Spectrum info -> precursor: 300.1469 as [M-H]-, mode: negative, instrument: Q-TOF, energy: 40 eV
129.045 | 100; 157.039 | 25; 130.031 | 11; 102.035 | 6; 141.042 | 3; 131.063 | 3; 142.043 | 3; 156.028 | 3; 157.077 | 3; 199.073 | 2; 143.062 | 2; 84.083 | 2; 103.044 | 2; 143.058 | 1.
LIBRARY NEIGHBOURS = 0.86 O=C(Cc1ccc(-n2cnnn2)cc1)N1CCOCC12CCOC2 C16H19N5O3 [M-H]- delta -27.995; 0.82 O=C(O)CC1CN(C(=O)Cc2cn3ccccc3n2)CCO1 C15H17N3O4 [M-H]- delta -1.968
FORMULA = C15H19N5O2
SMILES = CC1CCOCCN1C(=O)Cc1ccc(-n2cnnn2)cc1
